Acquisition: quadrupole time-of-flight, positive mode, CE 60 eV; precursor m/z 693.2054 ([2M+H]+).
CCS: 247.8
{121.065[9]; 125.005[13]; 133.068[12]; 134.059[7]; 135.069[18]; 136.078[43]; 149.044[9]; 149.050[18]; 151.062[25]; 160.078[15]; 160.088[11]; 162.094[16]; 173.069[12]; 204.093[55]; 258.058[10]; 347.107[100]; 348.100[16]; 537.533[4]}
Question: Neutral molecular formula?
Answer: C17H18N2O4S
Question: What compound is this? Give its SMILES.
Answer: S(=O)(=O)(NC1CCN(c2ccccc2OC)C1=O)c1ccccc1
